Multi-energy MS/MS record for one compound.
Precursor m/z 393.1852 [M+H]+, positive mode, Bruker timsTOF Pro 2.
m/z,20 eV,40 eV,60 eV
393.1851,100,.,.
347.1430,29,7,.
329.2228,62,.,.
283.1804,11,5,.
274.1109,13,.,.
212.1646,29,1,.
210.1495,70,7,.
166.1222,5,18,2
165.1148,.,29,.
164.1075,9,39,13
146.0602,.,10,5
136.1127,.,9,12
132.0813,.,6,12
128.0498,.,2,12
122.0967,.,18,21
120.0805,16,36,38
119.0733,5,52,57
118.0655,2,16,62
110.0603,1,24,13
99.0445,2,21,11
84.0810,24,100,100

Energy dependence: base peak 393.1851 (C20H29N2O4S+) at low CE -> 84.0810 (C5H10N+) at high CE.
FRAGMENTS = 347.1430 C18H23N2O3S+, 274.1109 C12H20NO4S+, 212.1646 C12H22NO2+, 210.1495 C12H20NO2+, 166.1222 C10H16NO+, 165.1148 C10H15NO+, 164.1075 C10H14NO+, 136.1127 C9H14N+
FORMULA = C20H28N2O4S
SMILES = CCOC1CC(C(=O)N2CCCC(S(=O)(=O)N3CCc4ccccc43)C2)C1
